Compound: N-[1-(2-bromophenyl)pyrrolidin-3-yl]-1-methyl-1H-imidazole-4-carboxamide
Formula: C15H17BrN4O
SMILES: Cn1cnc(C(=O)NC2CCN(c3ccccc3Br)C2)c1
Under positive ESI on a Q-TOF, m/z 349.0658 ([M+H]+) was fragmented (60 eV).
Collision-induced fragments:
mz,intensity,formula
104.050,15,C7H6N+
109.040,100,C5H5N2O+
117.058,9,C8H7N+
130.066,16,C9H8N+
144.081,18,C10H10N+
154.950,37,C6H4Br+
181.961,29,C7H5BrN+
183.976,28,C7H7BrN+
